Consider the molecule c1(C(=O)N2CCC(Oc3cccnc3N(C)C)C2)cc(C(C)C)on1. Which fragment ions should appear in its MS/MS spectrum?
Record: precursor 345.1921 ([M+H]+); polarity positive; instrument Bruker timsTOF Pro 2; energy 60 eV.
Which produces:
78.0346 : 3% [C5H4N+]; 80.0501 : 3% [C5H6N+]; 95.0371 : 18%; 96.0448 : 45% [C5H6NO+]; 109.0526 : 6%; 123.0558 : 17% [C6H7N2O+]; 124.0636 : 100% [C6H8N2O+]; 137.0716 : 12% [C7H9N2O+]; 138.0555 : 41% [C7H8NO2+]; 139.0871 : 52% [C7H11N2O+]; 149.0713 : 7% [C8H9N2O+]; 163.0868 : 4% [C9H11N2O+].
